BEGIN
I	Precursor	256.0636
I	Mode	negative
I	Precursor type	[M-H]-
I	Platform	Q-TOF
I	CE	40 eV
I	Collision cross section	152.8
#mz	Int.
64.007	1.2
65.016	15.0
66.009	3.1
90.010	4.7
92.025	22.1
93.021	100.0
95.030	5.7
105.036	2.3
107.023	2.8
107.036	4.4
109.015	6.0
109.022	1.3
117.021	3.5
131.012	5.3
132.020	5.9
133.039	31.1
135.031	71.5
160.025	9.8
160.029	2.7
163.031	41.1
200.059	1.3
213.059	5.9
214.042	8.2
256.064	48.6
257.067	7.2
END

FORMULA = C12H8FN5O
PRECURSOR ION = C12H7FN5O-
FRAGMENTS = 160.025 C6H2N5O-; 117.021 C5HN4-; 95.030 C6H4F-
GROUPS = amide, benzene ring, pyrimidine, aryl fluoride
SMILES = O=C(Nc1ccnc2ncnn12)c1ccc(F)cc1
